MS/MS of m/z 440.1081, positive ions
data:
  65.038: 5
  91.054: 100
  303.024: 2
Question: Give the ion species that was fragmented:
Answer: [M+H]+
Question: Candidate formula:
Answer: C21H22BrN5O
Question: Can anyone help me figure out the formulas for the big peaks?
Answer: 91.054 C7H7+, 65.038 C5H5+
Question: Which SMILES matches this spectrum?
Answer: NC(=O)C1CCN(c2nnc(-c3cccc(Br)c3)n2Cc2ccccc2)CC1
Question: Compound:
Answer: 1-[4-benzyl-5-(3-bromophenyl)-4H-1,2,4-triazol-3-yl]piperidine-4-carboxamide
Question: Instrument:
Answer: Orbitrap ID-X
Question: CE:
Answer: NCE 60%
